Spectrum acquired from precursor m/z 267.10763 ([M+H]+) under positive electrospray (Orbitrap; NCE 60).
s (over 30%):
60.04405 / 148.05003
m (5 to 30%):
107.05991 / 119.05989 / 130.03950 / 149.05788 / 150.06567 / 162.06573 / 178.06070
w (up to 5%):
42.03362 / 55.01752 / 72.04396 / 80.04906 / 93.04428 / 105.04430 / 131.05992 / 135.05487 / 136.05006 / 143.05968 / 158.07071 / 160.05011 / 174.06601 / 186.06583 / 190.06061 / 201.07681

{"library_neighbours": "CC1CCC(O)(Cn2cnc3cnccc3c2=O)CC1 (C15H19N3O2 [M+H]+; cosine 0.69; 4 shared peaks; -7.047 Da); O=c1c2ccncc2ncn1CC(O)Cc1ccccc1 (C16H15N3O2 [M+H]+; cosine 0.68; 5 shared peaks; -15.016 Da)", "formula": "C11H14N4O4", "fragments": "162.06573 C8H8N3O+; 149.05788 C7H7N3O+; 148.05003 C7H6N3O+; 130.03950 C7H4N3+; 60.04405 C2H6NO+", "class": "Organoheterocyclic compounds > Pyrrolopyrimidines", "groups": "alcohol, secondary amine, pyrrolidine, pyrimidine", "smiles": "c1[nH]c2c(=O)nc[nH]c2c1C1NC(CO)C(O)C1O", "name": "Forodesine"}
